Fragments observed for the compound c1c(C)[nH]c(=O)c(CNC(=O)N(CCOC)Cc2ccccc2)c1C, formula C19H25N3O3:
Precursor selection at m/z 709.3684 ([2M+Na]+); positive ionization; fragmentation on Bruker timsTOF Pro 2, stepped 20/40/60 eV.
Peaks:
major [> 30 %]: 366.179 [C19H25N3NaO3+]
moderate [5–30 %]: 201.064 [C9H10N2NaO2+],158.058 [C8H9NNaO+]
minor [≤ 5 %]: 231.112,188.105 [C10H15NNaO+]
Ion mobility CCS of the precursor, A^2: 262.4
